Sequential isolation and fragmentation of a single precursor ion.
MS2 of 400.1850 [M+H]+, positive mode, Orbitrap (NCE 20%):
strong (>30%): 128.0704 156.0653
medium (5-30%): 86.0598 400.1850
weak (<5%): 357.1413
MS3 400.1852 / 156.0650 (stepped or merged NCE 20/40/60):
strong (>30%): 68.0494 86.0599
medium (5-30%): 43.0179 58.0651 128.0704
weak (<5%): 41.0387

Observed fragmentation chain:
C19H25F3N3O3+, minus C12H15F3N2 gives C7H10NO3+
MolecularFormula: C19H24F3N3O3. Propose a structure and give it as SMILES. c1(C2CN(CC(F)(F)F)CC2NC(=O)C2CC(O)CN2C(C)=O)ccccc1.
